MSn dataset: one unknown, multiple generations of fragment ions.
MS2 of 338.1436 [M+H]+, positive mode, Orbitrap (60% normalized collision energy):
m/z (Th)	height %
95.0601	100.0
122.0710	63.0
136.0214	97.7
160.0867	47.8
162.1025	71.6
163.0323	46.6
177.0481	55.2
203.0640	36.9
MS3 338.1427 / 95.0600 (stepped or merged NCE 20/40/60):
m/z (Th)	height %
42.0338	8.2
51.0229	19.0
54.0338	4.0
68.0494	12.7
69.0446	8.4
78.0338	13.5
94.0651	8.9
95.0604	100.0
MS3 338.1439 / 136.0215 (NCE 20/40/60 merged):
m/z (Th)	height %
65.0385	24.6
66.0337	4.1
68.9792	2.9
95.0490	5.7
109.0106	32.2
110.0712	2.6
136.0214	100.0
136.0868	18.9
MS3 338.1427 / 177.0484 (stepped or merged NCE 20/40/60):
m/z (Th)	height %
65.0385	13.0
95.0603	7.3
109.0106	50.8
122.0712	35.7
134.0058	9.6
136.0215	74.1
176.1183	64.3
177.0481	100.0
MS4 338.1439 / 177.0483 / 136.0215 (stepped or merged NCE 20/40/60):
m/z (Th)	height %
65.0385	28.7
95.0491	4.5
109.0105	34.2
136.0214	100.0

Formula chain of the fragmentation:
C18H20N5S+, minus C13H13N3S gives C5H7N2+
C18H20N5S+, minus C11H14N4 gives C7H6NS+
C18H20N5S+, minus C9H11N3 gives C9H9N2S+, minus C2H3N gives C7H6NS+
formula: C18H19N5S
smiles: Cc1ccc(N2CC3CN(c4nc5ccccc5s4)CC3C2)nn1
